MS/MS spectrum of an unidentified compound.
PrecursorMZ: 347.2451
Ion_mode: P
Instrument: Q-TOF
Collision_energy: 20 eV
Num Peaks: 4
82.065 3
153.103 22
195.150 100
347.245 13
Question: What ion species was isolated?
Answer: [M+H]+
Question: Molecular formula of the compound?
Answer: C19H30N4O2
Question: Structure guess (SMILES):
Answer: CN(C)Cc1cc(OC2CCN(CC(=O)NCC3CCC3)C2)ccn1
Question: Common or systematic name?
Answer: N-(cyclobutylmethyl)-2-[3-({2-[(dimethylamino)methyl]pyridin-4-yl}oxy)pyrrolidin-1-yl]acetamide
